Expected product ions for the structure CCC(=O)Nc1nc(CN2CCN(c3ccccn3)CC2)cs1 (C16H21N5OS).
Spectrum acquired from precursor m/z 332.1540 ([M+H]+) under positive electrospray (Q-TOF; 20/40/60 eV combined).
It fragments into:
strong (>30%): 113.017 [C4H5N2S+] 121.076 [C7H9N2+] 169.043 [C7H9N2OS+] 332.154 [C16H22N5OS+]
medium (5-30%): 78.034 [C5H4N+] 95.060 [C5H7N2+] 147.092 [C9H11N2+] 162.103 [C9H12N3+] 164.118 [C9H14N3+]
weak (<5%): 119.061 [C7H7N2+] 233.086 [C11H13N4S+] 289.113 [C14H17N4OS+]
